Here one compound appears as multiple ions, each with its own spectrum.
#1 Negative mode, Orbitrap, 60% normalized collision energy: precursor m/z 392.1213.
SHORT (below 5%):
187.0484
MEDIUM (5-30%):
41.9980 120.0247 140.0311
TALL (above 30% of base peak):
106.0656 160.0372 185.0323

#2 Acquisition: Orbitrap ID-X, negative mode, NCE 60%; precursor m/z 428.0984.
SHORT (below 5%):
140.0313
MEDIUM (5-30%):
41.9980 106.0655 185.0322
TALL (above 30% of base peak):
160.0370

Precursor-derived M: 393.1286 from 392.1213 as [M-H]-, 393.1290 from 428.0984 as [M+Cl]-.
{"formula": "C19H18F3N3O3", "fragments": "from the [M+Cl]- precursor, 185.0322 C8H4F3N2-, 160.0370 C7H5F3N-, 140.0313 C7H4F2N-, 106.0655 C7H8N-, 41.9980 CNO-", "smiles": "FC(F)(F)c1ccccc1NC(=O)NCC1CN(c2ccc(C)cc2)C(=O)O1"}
